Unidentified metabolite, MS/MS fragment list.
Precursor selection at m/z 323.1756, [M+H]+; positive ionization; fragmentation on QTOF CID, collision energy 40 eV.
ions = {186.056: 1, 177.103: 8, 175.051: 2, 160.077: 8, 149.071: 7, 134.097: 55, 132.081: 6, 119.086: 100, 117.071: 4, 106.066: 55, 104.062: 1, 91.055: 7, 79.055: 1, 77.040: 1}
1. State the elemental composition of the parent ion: C20H23N2O2+
2. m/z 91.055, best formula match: C7H7+
3. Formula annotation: C20H22N2O2
4. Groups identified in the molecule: amide; benzene ring
5. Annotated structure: C1Cc2c(C(N)=O)cccc2N(C(=O)Cc2cc(C)ccc2C)C1
6. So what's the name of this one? 1-[2-(2,5-dimethylphenyl)acetyl]-1,2,3,4-tetrahydroquinoline-5-carboxamide
